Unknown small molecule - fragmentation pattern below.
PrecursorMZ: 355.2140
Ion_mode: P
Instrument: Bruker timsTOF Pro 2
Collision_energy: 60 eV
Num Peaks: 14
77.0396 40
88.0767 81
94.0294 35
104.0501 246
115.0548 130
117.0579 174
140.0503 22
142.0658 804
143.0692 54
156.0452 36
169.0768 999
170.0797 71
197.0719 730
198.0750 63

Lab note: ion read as [M+H]+, so M = 355.2140 - 1.0073 = 354.2067 Da.
For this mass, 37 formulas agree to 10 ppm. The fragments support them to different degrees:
C20H26N4O2 +3.2 ppm, 91%
C10H24F2N10O2 +4.4 ppm, 56%
C25H26N2 -8.1 ppm, 68%
The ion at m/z 197.0719 discriminates the candidates: C20H26N4O2 gives C12H9N2O+, while C25H26N2 offers no subformula.
Note: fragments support C20H26N4O2 best. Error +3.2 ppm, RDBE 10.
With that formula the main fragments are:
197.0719 C12H9N2O+, loss of C8H18N2O
169.0768 C11H9N2+, loss of C9H18N2O2
94.0294 C5H4NO+, loss of C15H23N3O
88.0767 C4H10NO+, loss of C16H17N3O
77.0396 C6H5+, loss of C14H22N4O2; phenyl
The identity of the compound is Cc1nc(-c2ccccc2)ncc1C(=O)NCC(C)(C)N1CCOCC1, formula C20H26N4O2.
